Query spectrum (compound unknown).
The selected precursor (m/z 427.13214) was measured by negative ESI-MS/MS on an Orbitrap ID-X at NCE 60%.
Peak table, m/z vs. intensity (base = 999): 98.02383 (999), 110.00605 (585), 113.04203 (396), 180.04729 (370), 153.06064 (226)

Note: [M-H]- assumed; M = 427.13214 + 1.0073 = 428.1394 Da.
Of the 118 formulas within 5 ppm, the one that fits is C22H24N2O5S (-2.7 ppm, RDBE 12).
Diagnostic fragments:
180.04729 C9H10NOS-, loss of C13H13NO4
153.06064 C8H11NS-, loss of C14H12NO5
113.04203 C6H9S-, loss of C16H14N2O5
98.02383 C4H4NO2-, loss of C18H19NO3S
Final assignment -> ethyl 2-[[3-(2,5-dioxopyrrolidin-1-yl)benzoyl]amino]-4-(2-methylpropyl)thiophene-3-carboxylate, C22H24N2O5S, CCOC(=O)c1c(CC(C)C)csc1NC(=O)c1cccc(N2C(=O)CCC2=O)c1
